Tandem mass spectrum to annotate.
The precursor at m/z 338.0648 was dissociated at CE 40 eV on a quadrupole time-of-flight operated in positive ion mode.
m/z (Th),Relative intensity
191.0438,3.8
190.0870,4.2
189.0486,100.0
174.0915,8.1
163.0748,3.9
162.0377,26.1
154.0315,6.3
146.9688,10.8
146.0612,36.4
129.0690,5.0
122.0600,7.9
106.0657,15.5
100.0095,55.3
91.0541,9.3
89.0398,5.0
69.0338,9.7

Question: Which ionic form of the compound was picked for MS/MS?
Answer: [M+H]+
Question: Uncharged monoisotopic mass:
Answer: 337.0555
Question: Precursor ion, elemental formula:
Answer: C14H16N3O3S2+
Question: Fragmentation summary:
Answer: 146.0612 C9H8NO+; 106.0657 C7H8N+; 100.0095 C3H4N2S+
Question: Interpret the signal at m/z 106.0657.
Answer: C7H8N+
Question: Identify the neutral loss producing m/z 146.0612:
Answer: C5H8N2O2S2
Question: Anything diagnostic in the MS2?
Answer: 91.0541 = benzyl/tropylium
Question: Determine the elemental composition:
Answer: C14H15N3O3S2
Question: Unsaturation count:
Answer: 9
Question: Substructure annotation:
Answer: amide; sulfonamide; benzene ring; thiazole
Question: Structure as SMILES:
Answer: O=C(NCc1ccc(S(=O)(=O)Nc2nccs2)cc1)C1CC1
